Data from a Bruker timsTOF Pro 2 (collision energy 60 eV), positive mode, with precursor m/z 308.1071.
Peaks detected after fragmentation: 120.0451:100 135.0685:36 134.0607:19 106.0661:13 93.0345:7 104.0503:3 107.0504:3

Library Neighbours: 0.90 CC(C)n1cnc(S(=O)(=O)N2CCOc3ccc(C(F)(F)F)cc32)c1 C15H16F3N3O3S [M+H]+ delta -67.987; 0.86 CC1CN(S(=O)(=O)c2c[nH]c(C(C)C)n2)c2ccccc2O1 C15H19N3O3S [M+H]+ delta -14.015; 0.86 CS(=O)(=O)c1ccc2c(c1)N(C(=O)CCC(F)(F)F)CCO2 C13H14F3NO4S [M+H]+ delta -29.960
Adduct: [M+H]+
Neutral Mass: 307.0991
Formula: C14H17N3O3S
Smiles: CC(C)n1cnc(S(=O)(=O)N2CCOc3ccccc32)c1
